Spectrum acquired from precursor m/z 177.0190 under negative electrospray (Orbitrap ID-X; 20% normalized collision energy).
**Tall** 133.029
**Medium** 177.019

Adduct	[M-H]-
Formula	C9H6O4
Fragments	133.029 C8H5O2-
Neutral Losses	CO2 (carbon dioxide) to 133.029
Rdbe	7
Smiles	O=C(O)c1coc2cccc(O)c12
Name	4-hydroxybenzofuran-3-carboxylic Acid
